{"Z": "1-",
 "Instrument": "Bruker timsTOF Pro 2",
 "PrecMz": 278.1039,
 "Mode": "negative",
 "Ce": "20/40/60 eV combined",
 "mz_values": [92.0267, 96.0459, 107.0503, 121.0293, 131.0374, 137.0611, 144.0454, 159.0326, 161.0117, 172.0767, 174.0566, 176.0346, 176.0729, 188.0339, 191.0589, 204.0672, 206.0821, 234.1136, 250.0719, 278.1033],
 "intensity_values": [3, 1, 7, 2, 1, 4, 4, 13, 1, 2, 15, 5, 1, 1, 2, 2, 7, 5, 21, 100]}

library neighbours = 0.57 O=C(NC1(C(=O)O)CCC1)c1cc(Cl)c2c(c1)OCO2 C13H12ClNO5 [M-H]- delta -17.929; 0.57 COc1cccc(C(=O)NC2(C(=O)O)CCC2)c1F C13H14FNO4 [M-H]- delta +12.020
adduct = [M-H]-
candidate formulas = C14H17NO5 (+1.8 ppm), C8H18N5O4P (+5.5 ppm), C9H17F4NO4 (+6.5 ppm), C13H18N3O2P (-8.9 ppm), C14H18ClN3O (-9.5 ppm); 17 CHNOPSFCl formulas within 10 ppm
formula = C14H17NO5
fragments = 250.0719 C12H12NO5-, 174.0566 C10H8NO2-, 159.0326 C9H5NO2-
neutral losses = C2H4 (ethylene) to 250.0719
smiles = COc1ccc(C(=O)NC2(C(=O)O)CCC2)c(OC)c1
name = 1-(2,4-dimethoxybenzamido)cyclobutane-1-carboxylic acid
